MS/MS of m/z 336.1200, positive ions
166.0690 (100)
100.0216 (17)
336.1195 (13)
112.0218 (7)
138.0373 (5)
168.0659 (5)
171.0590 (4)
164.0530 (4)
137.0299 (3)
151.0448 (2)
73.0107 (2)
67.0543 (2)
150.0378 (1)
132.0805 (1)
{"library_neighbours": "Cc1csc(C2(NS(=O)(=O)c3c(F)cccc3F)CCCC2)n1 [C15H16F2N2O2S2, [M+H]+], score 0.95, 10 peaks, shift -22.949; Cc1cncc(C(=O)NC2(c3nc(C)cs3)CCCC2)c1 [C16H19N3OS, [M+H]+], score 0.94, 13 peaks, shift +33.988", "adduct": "[M+H]+", "formula": "C16H21N3OS2", "smiles": "c1sc(C2(NC(=O)CCc3scnc3C)CCCC2)nc1C", "instrument": "Bruker timsTOF Pro 2", "collision_energy": "20/40/60 eV combined", "ccs": "171.2"}
